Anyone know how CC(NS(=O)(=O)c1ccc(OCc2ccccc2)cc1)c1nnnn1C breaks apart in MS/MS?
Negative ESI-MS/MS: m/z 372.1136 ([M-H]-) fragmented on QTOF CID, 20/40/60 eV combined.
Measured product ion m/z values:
strong (>30%): 372.1137 281.0593 288.0707
medium (5-30%): 188.0249 106.0424 225.0347 108.0220 155.9891 266.0358
weak (<5%): 92.0272 198.0233 118.0305 202.0746 93.0339 124.0624
